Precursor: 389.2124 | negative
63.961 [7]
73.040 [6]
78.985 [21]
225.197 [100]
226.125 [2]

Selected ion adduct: [M+HCOO]-. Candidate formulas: C17H32N2O3S (+2.4 ppm), C10H29FN8O2S (+6.9 ppm), C16H31F3O4 (-9.4 ppm); 25 CHNOPSFCl formulas within 10 ppm. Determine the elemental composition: C17H32N2O3S. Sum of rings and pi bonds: 3. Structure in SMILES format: CC(C)(C)C1CCCC(NC(=O)CN2CCS(=O)(=O)CC2)CC1. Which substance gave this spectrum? N-(4-tert-butylcycloheptyl)-2-(1,1-dioxo-1lambda6-thiomorpholin-4-yl)acetamide. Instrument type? Bruker timsTOF Pro 2. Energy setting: 60 eV. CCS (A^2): 196.3.
